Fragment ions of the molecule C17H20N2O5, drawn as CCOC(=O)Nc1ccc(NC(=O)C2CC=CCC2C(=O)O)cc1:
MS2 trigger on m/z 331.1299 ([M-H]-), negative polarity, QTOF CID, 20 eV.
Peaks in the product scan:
107.051 <8%>
151.040 <70%>
179.083 <32%>
241.099 <12%>
285.088 <30%>
287.140 <59%>
313.119 <34%>
331.129 <100%>
CCS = 188.2
